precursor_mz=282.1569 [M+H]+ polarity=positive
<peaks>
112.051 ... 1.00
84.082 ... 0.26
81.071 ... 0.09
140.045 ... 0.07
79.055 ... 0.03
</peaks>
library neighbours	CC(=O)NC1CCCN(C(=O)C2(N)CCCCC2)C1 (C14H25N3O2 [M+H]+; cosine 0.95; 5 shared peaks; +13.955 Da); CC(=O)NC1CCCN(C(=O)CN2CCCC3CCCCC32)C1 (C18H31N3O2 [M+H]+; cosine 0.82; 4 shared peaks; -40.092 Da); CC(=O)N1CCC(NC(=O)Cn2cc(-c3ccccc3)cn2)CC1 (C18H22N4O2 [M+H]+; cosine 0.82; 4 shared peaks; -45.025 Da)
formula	C12H19N5O3
fragments	140.045 C5H6N3O2+, 112.051 C4H6N3O+, 84.082 C5H10N+, 81.071 C6H9+, 79.055 C6H7+
diagnostic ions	84.082 = tetrahydropyridinium (piperidine type)
smiles	Cn1cnn(CC(=O)N2CCCCC2CC(N)=O)c1=O
instrument	Bruker timsTOF Pro 2
collision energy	40 eV
